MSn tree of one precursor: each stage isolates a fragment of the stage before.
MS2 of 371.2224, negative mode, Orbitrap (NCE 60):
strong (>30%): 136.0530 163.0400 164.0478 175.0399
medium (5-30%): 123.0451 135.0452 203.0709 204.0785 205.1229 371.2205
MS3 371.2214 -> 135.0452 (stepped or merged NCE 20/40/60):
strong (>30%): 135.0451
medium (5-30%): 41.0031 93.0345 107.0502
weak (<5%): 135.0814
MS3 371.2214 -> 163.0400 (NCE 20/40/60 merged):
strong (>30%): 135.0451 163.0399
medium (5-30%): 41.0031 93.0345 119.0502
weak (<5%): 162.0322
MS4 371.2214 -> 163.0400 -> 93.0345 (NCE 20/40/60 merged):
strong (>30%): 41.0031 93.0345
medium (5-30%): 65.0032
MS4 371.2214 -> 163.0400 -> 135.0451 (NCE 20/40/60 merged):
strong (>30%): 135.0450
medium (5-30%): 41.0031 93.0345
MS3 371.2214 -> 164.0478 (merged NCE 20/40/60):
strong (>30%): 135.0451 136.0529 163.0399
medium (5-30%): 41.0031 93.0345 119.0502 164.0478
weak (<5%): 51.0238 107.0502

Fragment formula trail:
C23H31O4- -(C15H24O2)-> C8H7O2-
C23H31O4- -(C14H24O)-> C9H7O3- -(C3H2O2)-> C6H5O-
C23H31O4- -(C14H24O)-> C9H7O3- -(CO)-> C8H7O2-
C23H31O4- -(C14H23O)-> C9H8O3-
Question: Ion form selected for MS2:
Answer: [M-H]-
Question: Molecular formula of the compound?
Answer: C23H32O4
Question: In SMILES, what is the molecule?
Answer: CC(=CCc1c(O)cc(C)c(C=O)c1O)CCC1(C)C(C)CCC(=O)C1C
Question: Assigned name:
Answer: LL-Z1272.Episilon
